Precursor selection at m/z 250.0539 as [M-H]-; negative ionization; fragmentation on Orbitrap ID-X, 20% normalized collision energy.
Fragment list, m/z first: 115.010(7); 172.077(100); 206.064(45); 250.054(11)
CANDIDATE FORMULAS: C10H15F2NS2 (-0.9 ppm), C12H13NO3S (-1.7 ppm), C13H6FN5 (+1.8 ppm); 9 CHNOPSFCl formulas within 5 ppm
FORMULA: C12H13NO3S
RDBE: 7
GROUPS: carboxylic acid; lactam; thioether; benzene ring
SMILES: O=C(O)C1CSC(Cc2ccccc2)C(=O)N1
